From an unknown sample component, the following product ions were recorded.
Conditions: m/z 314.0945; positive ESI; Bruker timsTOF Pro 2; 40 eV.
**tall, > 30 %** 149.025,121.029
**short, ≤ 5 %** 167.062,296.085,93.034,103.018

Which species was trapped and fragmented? [M+H]+. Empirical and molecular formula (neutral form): C16H12FN3O3. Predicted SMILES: Cn1c(NC(=O)c2cccc(C(=O)O)c2)nc2cc(F)ccc21.
